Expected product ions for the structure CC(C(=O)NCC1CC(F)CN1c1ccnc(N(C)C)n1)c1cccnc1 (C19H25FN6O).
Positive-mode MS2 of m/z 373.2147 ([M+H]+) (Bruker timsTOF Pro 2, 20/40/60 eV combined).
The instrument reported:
**s 30-100%** 373.2152 [C19H26FN6O+]
**m 5-30%** 106.0654 [C7H8N+]	122.0718 [C6H8N3+]	134.0617 [C8H8NO+]	203.1300	223.1360 [C11H16FN4+]	240.1624 [C11H19FN5+]
**w 0-5%** 78.0340 [C5H4N+]	109.0636	139.0980 [C6H11N4+]	151.0963 [C7H11N4+]	164.1060	177.1146	189.1129 [C10H13N4+]	210.1276	266.1406 [C12H17FN5O+]
